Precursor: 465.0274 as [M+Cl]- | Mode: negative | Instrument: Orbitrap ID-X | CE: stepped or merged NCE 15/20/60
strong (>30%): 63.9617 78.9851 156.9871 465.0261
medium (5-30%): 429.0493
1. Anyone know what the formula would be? C18H20ClFN2O3S2
2. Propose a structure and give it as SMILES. CS(=O)(=O)N(CC(=O)NCCSCc1cccc(Cl)c1)c1ccc(F)cc1
